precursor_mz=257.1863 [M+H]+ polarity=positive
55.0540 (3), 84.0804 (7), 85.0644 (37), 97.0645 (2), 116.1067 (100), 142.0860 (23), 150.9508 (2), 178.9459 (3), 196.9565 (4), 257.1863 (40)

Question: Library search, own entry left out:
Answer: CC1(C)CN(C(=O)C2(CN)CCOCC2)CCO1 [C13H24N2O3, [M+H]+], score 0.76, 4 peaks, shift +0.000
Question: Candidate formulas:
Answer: C13H24N2O3 (+1.3 ppm)
Question: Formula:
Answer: C13H24N2O3
Question: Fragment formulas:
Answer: 142.0860 C7H12NO2+, 116.1067 C6H14NO+, 85.0644 C5H9O+
Question: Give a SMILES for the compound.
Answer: COC1CC(N(C)C(=O)NCC2CCCOC2)C1
Question: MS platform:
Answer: Orbitrap ID-X
Question: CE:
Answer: NCE 20
